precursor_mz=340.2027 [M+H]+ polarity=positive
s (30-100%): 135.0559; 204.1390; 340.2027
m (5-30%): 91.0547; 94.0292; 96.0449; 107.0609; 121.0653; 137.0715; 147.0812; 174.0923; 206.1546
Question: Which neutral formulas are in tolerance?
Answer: C20H25N3O2 (+2.2 ppm), C19H30ClNO2 (-3.2 ppm), C13H30FN5S2 (+8.1 ppm); 29 CHNOPSFCl formulas within 10 ppm
Question: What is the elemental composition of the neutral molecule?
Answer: C20H25N3O2
Question: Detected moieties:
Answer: amide; methoxy; benzene ring; piperidine; pyrimidine
Question: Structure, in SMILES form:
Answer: COc1ccccc1C1CCC(C)CN1C(=O)c1cnc(C)nc1C
Question: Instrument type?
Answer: Bruker timsTOF Pro 2
Question: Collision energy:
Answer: 20/40/60 eV combined
Question: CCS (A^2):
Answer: 179.3
